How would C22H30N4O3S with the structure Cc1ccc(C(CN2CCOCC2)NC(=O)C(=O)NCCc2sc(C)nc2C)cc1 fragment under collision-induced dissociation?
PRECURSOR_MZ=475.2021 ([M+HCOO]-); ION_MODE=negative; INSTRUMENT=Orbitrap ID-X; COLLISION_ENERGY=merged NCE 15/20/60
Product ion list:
mz_array: [429.1963,290.1508,44.9978]
intensity_array: [45,12,100]
ion: ["C22H29N4O3S-","C15H20N3O3-",null]
